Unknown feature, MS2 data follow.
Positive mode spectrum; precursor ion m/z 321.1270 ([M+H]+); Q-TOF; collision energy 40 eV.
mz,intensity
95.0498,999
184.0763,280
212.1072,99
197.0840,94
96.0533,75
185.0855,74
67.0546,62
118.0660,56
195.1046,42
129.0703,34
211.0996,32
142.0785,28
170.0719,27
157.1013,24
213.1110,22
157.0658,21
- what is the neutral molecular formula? C16H20N2O3S
- Inferred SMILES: CCNS(=O)(=O)c1ccc2c(c1)N(C(=O)C1=CCCC1)CC2
